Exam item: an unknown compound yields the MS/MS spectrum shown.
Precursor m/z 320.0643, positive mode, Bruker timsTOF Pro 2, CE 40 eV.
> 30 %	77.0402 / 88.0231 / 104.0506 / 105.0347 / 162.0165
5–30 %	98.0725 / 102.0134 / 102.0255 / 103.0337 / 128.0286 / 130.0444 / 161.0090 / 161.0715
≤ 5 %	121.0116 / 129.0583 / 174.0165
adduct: [M+H]+
formula: C13H13N5OS2
name: N-ethyl-5-{[(5-phenyl-1,2,4-oxadiazol-3-yl)methyl]sulfanyl}-1,3,4-thiadiazol-2-amine
smiles: CCNc1nnc(SCc2noc(-c3ccccc3)n2)s1
